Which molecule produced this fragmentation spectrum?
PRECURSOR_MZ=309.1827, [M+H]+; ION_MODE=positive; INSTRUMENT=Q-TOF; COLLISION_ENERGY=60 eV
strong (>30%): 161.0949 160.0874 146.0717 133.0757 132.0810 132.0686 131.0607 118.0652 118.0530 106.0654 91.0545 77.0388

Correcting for [M+H]+, the parent compound comes out at 309.1827 - 1.0073 = 308.1754 Da.
10 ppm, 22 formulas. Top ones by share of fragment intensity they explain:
C17H20N6 +1.6 ppm, 100%
C16H25ClN4 -4.4 ppm, 100%
C16H24N2O4 +5.9 ppm, 100%
C14H24N6S -9.4 ppm, 100%
Rather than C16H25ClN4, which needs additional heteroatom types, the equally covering C17H20N6 is selected (+1.6 ppm, RDBE 11).
Reading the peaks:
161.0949 C9H11N3+, loss of C8H10N3
160.0874 C9H10N3+, loss of C8H11N3
146.0717 C8H8N3+, loss of C9H13N3
133.0757 C8H9N2+, loss of C9H12N4
132.0810 C9H10N+, loss of C8H11N5
132.0686 C8H8N2+, loss of C9H13N4
131.0607 C8H7N2+, loss of C9H14N4
118.0530 C7H6N2+, loss of C10H15N4
77.0388 C6H5+, loss of C11H16N6
Substructure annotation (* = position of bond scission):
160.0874 *CCN(*)c1nccc(C)c1C#N
118.0530 *c1nccc(C)c1C#N
Hence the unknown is Cc1ccnc(N2CCCC2c2ccc(N(C)C)nn2)c1C#N, corresponding to C17H20N6.
